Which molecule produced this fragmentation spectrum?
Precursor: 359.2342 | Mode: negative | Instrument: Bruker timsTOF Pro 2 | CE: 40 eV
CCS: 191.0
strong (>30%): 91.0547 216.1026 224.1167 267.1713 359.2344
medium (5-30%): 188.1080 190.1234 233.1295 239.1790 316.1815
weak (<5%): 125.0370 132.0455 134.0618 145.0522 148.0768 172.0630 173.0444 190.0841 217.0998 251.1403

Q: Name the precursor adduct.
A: [M-H]-
Q: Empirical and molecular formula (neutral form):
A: C21H32N2O3
Q: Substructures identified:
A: amide; benzene ring
Q: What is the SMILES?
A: Cc1ccccc1C(=O)NC(C(=O)NC(C)CCC1CCCO1)C(C)C
